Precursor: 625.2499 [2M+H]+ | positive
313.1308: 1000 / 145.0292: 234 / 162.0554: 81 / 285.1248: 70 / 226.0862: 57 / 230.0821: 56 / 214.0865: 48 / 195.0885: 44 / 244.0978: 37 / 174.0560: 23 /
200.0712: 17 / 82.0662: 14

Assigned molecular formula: C16H16N4O3. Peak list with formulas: 313.1308 C16H17N4O3+; 244.0978 C14H14NO3+; 230.0821 C13H12NO3+; 226.0862 C14H12NO2+; 214.0865 C13H12NO2+; 195.0885 C8H11N4O2+; 162.0554 C9H8NO2+; 145.0292 C9H5O2+. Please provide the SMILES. O=C(c1cc2ccccc2o1)N1CCC(O)(Cn2ccnn2)C1. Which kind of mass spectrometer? Bruker timsTOF Pro 2. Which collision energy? 40 eV. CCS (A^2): 227.0.
